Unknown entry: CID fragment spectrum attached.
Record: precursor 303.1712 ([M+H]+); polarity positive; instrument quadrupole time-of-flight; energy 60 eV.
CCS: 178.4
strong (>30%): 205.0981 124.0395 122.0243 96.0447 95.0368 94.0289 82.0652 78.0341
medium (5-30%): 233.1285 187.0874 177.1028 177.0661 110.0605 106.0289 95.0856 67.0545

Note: [M+H]+ assumed; M = 303.1712 - 1.0073 = 302.1639 Da.
Only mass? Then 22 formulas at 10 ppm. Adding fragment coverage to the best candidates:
C10H22N8OS +0.6 ppm, 81%
C17H22N2O3 +2.9 ppm, 100%
C12H23ClN6O +5.7 ppm, 90%
C11H23N6O2P +6.3 ppm, 77%
C10H19FN8O2 +8.0 ppm, 98%
Final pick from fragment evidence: C17H22N2O3, at +2.9 ppm, RDBE 8.
Main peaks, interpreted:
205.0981 C11H13N2O2+, loss of C6H10O
187.0874 C11H11N2O+, loss of C6H12O2
124.0395 C6H6NO2+, loss of C11H17NO
122.0243 C6H4NO2+, loss of C11H19NO
96.0447 C5H6NO+, loss of C12H17NO2
95.0368 C5H5NO+, loss of C12H18NO2
94.0289 C5H4NO+, loss of C12H19NO2
82.0652 C5H8N+, loss of C12H15NO3
78.0341 C5H4N+, loss of C12H19NO3
Proposed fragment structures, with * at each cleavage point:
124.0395 *Oc1cc(C(*)=O)ccn1
122.0243 *Oc1cc(C(*)=O)ccn1
95.0368 *Oc1cc(*)ccn1
94.0289 *Oc1cc(*)ccn1
Identified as 6-[2-(oxolan-3-yloxy)pyridine-4-carbonyl]-6-azaspiro[3.4]octane (C17H22N2O3); SMILES: O=C(c1ccnc(OC2CCOC2)c1)N1CCC2(CCC2)C1
